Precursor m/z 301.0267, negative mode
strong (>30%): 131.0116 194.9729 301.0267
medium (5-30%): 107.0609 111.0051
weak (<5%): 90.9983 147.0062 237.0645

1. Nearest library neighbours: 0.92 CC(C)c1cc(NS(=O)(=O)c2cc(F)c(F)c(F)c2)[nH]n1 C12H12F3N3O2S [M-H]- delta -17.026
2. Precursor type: [M-H]-
3. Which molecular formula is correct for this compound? C12H9F3N2O2S
4. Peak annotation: 194.9729 C6H2F3O2S-, 131.0116 C6H2F3-, 111.0051 C6HF2-, 107.0609 C6H7N2-
5. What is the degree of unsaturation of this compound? 8
6. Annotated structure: Cc1ccncc1NS(=O)(=O)c1cc(F)c(F)c(F)c1
7. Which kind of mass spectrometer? Bruker timsTOF Pro 2
8. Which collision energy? 20/40/60 eV combined
9. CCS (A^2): 155.9
